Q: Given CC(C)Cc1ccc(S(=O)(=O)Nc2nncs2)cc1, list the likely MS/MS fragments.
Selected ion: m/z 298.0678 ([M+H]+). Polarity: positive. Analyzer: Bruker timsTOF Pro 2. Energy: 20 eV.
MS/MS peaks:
298.0681 999 C12H16N3O2S2+
197.0640 925 C10H13O2S+
161.1081 455
133.1021 390 C10H13+
151.1130 84
91.0557 70 C7H7+
105.0708 22
CCS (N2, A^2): 170.3
